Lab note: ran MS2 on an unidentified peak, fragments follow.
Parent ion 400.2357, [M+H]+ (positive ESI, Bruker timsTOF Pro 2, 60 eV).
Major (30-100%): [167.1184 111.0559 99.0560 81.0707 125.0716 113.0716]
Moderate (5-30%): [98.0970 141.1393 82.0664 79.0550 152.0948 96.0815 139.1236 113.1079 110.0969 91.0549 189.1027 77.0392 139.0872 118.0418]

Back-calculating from [M+H]+, 400.2357 - 1.0073 yields a neutral mass of 399.2284 Da.
There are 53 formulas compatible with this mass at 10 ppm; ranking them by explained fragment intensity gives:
C18H30FN5O4 +0.6 ppm, 96%
C21H29N5O3 +3.5 ppm, 96%
C26H29N3O -6.6 ppm, 96%
Tie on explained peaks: C21H29N5O3 vs C26H29N3O. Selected C21H29N5O3 at +3.5 ppm, RDBE 10.
How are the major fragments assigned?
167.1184 C9H15N2O+, loss of C12H15N3O2
141.1393 C8H17N2+, loss of C13H13N3O3
113.0716 C5H9N2O+, loss of C16H21N3O2
111.0559 C5H7N2O+, loss of C16H23N3O2
99.0560 C4H7N2O+, loss of C17H23N3O2
98.0970 C6H12N+, loss of C15H18N4O3
81.0707 C6H9+, loss of C15H21N5O3
For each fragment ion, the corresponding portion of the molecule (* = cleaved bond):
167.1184 *C(=O)N1CCC2CCC(C1)N2C
141.1393 *N1CCC2CCC(C1)N2C
99.0560 *N1CCNC(=O)C1
ID: CN1C2CCC1CN(C(=O)NCc1ccc(C(=O)N3CCNC(=O)C3)cc1)CC2  FORMULA: C21H29N5O3
